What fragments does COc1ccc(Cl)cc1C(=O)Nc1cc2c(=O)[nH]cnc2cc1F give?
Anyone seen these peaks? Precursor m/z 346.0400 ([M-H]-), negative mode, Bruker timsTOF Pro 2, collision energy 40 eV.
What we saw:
170.0354 32 C9H4N3O-
177.0345 649
186.0309 41 C9H4N3O2-
204.0216 154 C9H3FN3O2-
240.0104 61
269.0139 42
275.0327 72 C15H5N3O3-
283.0160 500
290.0567 191 C16H8N3O3-
311.0102 999 C15H6ClN3O3-
312.0175 322 C15H7ClN3O3-
326.0343 122 C16H9ClN3O3-
Collision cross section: 171.2
